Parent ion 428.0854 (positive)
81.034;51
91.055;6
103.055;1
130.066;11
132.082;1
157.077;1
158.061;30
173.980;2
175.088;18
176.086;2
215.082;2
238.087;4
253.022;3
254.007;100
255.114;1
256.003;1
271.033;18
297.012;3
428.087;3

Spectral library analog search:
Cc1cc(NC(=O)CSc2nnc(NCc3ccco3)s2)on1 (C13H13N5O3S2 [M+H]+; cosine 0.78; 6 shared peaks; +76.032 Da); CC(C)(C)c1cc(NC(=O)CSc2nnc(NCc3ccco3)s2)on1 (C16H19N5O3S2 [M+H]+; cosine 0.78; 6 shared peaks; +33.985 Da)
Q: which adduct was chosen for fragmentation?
[M+H]+
Which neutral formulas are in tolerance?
C10H17F4N5O7S (-0.8 ppm), C19H17N5O3S2 (+2.0 ppm), C16H19Cl2N7OS (+7.6 ppm); 262 CHNOPSFCl formulas within 10 ppm
Suggest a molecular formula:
C19H17N5O3S2
Label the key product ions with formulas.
175.088 C10H11N2O+, 158.061 C10H8NO+, 130.066 C9H8N+, 91.055 C7H7+, 81.034 C5H5O+
Predicted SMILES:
Cc1ccc(-c2cc(NC(=O)CSc3nnc(NCc4ccco4)s3)on2)cc1
MS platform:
Bruker timsTOF Pro 2
Collision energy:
20/40/60 eV combined
Collision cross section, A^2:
208.8
